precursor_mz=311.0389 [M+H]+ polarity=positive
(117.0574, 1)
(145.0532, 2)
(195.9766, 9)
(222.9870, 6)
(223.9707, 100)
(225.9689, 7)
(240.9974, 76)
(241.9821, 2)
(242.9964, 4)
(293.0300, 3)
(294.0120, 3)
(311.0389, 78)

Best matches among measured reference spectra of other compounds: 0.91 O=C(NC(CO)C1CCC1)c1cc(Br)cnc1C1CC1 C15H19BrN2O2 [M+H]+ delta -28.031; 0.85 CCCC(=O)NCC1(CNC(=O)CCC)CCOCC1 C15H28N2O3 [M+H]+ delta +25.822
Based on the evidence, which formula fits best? C13H15BrN2O2
The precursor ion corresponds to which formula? C13H16BrN2O2+
Q: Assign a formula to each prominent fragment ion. 294.0120 C13H13BrNO2+; 240.9974 C9H10BrN2O+; 223.9707 C9H7BrNO+; 222.9870 C9H8BrN2+; 195.9766 C8H7BrN+
Losses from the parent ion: H3N (ammonia) to 294.0120
Annotated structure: C=CC(CO)NC(=O)c1cc(Br)cnc1C1CC1
Which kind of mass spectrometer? Bruker timsTOF Pro 2
Collision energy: 20 eV
CCS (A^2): 164.7
